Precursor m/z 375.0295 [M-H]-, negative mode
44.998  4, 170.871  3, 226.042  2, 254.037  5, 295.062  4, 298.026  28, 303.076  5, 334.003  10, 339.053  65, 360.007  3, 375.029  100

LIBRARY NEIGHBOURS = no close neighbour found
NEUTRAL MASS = 376.0381
CANDIDATE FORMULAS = C12H14ClF4N2O3P (+0.3 ppm), C8H12Cl2F2N8O3 (-2.6 ppm), C18H14Cl2N2O3 (-3.6 ppm); 100 CHNOPSFCl formulas within 5 ppm
FORMULA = C18H14Cl2N2O3
FRAGMENTS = 360.007 C17H10Cl2N2O3-, 339.053 C18H12ClN2O3-, 303.076 C18H11N2O3-, 295.062 C17H12ClN2O-, 44.998 CHO2-
RDBE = 12
CLASS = Benzenoids > Benzene and substituted derivatives > Benzoic acids and derivatives
NAME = FB23
SMILES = Cc1noc(C)c1-c1cc(Cl)c(Nc2ccccc2C(=O)O)c(Cl)c1
INSTRUMENT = Orbitrap ID-X
COLLISION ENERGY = NCE 20
